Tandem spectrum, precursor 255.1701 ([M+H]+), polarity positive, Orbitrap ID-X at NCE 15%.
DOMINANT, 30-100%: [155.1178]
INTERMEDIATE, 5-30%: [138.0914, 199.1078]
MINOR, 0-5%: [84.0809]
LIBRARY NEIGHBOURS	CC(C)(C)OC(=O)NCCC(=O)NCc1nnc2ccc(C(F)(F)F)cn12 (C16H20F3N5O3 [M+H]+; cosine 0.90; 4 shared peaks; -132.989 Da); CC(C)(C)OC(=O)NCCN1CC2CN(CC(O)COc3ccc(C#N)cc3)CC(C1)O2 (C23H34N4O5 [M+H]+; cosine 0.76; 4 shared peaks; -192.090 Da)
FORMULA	C13H22N2O3
NEUTRAL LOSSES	C4H8 (butene) to 199.1078; C5H8O2 (a Boc group, as isobutene + CO2) to 155.1178
GROUPS	amide, carbamate, piperidine
SMILES	C=CC(=O)N1CCCC(NC(=O)OC(C)(C)C)C1
